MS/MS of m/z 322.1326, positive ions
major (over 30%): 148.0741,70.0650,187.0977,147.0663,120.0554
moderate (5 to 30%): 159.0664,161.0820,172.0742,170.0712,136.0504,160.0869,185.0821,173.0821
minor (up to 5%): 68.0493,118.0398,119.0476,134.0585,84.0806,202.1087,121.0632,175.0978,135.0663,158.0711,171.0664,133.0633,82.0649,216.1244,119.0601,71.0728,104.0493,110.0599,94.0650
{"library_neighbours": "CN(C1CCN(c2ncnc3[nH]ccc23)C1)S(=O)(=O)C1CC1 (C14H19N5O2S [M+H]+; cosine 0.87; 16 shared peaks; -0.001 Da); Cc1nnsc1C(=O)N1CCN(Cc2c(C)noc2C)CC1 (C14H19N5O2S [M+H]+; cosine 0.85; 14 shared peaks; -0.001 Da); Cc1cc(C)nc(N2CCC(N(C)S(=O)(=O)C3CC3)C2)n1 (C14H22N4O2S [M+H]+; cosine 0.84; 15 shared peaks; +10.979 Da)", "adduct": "[M+H]+", "neutral_mass": "321.1259", "formula": "C14H19N5O2S", "fragments": "187.0977 C10H11N4+; 148.0741 C7H8N4+; 147.0663 C7H7N4+; 120.0554 C6H6N3+; 70.0650 C4H8N+", "instrument": "Orbitrap ID-X", "collision_energy": "NCE 60%"}
